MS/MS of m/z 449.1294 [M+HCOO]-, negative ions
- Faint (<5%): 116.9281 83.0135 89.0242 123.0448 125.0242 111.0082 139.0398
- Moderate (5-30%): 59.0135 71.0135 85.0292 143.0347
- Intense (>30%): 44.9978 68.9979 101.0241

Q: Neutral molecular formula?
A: C17H24O11
Q: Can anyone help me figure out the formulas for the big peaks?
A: 143.0347 C6H7O4-; 101.0241 C4H5O3-; 85.0292 C4H5O2-; 83.0135 C4H3O2-; 71.0135 C3H3O2-; 68.9979 C3HO2-; 59.0135 C2H3O2-; 44.9978 CHO2-
Q: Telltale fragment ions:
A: 59.0135 = acetate or sugar cross-ring ion
Q: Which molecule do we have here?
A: Theviridoside
Q: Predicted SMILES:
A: COC(=O)C1=COC(OC2OC(CO)C(O)C(O)C2O)C2C(CO)=CCC12O
Q: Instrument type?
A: Orbitrap ID-X
Q: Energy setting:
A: NCE 60%
